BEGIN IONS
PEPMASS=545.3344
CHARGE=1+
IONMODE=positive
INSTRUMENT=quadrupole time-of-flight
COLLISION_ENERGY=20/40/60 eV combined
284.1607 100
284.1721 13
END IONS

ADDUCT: [2M+Na]+
FORMULA: C16H23NO2
FRAGMENTS: 284.1607 C16H23NNaO2+
RDBE: 6
SMILES: Cc1ccccc1C1(C(=O)NC(C)C)CCOCC1
